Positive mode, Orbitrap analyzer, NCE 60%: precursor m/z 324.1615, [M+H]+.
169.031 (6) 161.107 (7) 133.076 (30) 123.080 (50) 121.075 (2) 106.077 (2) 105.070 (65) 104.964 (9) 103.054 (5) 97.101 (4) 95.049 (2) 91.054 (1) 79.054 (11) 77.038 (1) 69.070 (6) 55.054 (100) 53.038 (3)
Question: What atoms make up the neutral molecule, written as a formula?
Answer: C17H25NO3S
Question: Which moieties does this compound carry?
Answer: amide, sulfone, benzene ring
Question: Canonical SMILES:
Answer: Cc1ccc(S(=O)(=O)CC(=O)NC2CCCCCC2)cc1C
